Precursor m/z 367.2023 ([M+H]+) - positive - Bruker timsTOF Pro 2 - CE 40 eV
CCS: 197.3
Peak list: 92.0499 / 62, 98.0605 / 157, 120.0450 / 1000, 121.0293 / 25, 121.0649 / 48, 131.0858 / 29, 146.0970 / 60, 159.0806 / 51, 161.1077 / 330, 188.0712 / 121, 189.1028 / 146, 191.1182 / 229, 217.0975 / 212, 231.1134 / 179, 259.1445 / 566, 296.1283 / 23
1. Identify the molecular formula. C22H26N2O3
2. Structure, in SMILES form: c1(OCCCC(=O)Nc2ccc(C(=O)N3CCCC3)cc2)ccc(C)cc1
